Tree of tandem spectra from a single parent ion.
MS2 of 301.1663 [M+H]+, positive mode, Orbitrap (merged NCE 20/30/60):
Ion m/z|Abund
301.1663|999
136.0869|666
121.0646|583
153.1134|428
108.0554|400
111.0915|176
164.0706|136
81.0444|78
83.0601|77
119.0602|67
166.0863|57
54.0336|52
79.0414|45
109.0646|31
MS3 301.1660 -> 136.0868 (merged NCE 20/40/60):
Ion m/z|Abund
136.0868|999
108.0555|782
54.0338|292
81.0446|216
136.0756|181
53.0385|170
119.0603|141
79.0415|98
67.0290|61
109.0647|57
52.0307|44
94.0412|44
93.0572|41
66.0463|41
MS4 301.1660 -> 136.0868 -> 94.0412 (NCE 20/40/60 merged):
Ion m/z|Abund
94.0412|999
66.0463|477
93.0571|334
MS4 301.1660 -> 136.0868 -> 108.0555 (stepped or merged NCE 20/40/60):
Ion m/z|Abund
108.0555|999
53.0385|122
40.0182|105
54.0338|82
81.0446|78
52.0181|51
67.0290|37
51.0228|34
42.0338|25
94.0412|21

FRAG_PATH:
C16H21N4O2+ -(C9H11NO2)-> C7H10N3+ -(C2H4)-> C5H6N3+
What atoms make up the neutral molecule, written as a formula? C16H20N4O2. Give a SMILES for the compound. CCn1ncc(C=NNC(=O)Cc2ccc(OC)cc2)c1C.
